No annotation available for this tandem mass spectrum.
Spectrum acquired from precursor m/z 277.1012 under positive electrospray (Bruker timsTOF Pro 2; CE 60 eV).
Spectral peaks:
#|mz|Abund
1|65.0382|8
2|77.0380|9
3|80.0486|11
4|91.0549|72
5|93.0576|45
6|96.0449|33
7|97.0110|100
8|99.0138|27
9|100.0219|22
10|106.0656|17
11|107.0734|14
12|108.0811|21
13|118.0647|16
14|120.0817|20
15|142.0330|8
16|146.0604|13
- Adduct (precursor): [M+H]+
- Formula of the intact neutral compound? C14H16N2O2S
- Groups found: amide; thioether; benzene ring
- Which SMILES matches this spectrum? Cc1ccc(NC(=O)CSCc2cc(C)on2)cc1
